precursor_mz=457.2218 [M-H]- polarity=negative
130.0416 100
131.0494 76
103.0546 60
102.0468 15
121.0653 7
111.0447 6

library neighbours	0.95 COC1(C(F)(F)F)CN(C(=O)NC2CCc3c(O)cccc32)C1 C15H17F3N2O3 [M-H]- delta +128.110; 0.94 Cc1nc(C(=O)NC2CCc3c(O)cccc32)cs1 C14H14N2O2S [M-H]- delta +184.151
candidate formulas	C17H31ClF4N8 (-1.2 ppm), C26H34O7 (-3.0 ppm), C20H38ClF2N2O3P (+3.1 ppm), C15H30F4N10S (-4.6 ppm), C18H34F3N4O4P (+4.6 ppm); 74 CHNOPSFCl formulas within 5 ppm
formula	C26H34O7
fragments	131.0494 C9H7O-; 130.0416 C9H6O-; 121.0653 C8H9O-; 111.0447 C6H7O2-; 103.0546 C8H7-; 102.0468 C8H6-
rdbe	10
class	Lipids and lipid-like molecules > Fatty Acyls > Fatty acids and conjugates
smiles	COC1C(OC(=O)C=CC=CC=CC=CC(=O)O)CCC2(CO2)C1C1(C)OC1CC=C(C)C
name	fumagillin
main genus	Aspergillus
instrument	Orbitrap ID-X
collision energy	NCE 60%
